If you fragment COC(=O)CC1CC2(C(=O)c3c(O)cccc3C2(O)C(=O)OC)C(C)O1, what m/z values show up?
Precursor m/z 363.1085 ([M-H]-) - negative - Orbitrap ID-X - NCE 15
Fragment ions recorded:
Product m/z	I(rel)	assignment
301.070	3	C16H13O6-
303.086	16	C16H15O6-
331.080	100	C17H15O7-
363.106	11	C18H19O8-
